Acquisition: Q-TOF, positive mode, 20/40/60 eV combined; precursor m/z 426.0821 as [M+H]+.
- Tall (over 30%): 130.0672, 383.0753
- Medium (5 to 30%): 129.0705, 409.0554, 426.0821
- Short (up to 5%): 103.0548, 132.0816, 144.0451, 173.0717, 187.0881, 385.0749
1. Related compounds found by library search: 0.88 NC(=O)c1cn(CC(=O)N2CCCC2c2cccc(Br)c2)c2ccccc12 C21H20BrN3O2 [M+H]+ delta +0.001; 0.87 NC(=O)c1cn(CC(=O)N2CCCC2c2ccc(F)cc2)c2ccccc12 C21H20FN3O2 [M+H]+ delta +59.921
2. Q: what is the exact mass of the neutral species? 425.0739
3. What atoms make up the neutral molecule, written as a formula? C21H20BrN3O2
4. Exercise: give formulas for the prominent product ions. 409.0554 C21H18BrN2O2+, 383.0753 C20H20BrN2O+, 130.0672 C9H8N+
5. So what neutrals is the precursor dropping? H3N (ammonia) to 409.0554, CHNO (isocyanic acid) to 383.0753
6. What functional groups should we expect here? amide, benzene ring, indole, pyrrolidine, aryl bromide
7. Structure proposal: NC(=O)c1cn(CC(=O)N2CCCC2c2ccccc2Br)c2ccccc12
